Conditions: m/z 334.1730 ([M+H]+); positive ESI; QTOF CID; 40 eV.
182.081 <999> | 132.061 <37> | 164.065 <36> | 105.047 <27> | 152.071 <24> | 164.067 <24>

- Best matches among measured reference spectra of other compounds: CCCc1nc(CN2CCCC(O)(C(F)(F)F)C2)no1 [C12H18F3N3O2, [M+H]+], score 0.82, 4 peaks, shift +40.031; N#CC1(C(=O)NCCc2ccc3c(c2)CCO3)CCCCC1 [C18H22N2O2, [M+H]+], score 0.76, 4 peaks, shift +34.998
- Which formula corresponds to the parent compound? C15H22F3N3O2
- Peak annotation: 182.081 C7H11F3NO+, 132.061 C6H8F2N+
- Loss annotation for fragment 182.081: C8H12N2O
- Which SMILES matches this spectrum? Cn1cc(C2OCCC2CN2CCC(O)(C(F)(F)F)CC2)cn1
- Chemical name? 1-{[(2S,3R)-2-(1-methyl-1H-pyrazol-4-yl)oxolan-3-yl]methyl}-4-(trifluoromethyl)piperidin-4-ol
